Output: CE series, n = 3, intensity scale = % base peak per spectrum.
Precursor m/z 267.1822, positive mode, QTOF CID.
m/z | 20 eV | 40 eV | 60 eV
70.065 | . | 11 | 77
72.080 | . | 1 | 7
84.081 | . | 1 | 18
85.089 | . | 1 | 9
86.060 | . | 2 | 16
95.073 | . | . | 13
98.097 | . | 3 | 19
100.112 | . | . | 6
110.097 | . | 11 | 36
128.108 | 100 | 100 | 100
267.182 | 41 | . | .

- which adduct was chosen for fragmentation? [M+H]+
- Major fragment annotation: 128.108 C7H14NO+; 110.097 C7H12N+; 98.097 C6H12N+; 95.073 C6H9N+; 86.060 C4H8NO+; 84.081 C5H10N+; 70.065 C4H8N+
- Anyone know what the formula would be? C13H22N4O2
- Compound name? N-(1,3-dimethyl-1H-pyrazol-5-yl)-2-(2,5-dimethylmorpholin-4-yl)acetamide
- Report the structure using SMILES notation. Cc1cc(NC(=O)CN2CC(C)OCC2C)n(C)n1
